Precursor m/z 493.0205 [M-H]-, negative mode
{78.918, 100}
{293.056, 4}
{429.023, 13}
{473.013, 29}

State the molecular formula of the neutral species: C24H16BrFN2O4. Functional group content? carboxylic acid; amide; benzene ring; aryl fluoride; aryl bromide. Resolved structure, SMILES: O=C(O)Cc1ccc2oc(-c3ccc(NC(=O)C=Cc4ccc(Br)cc4)c(F)c3)nc2c1. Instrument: Orbitrap ID-X. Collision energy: NCE 30.
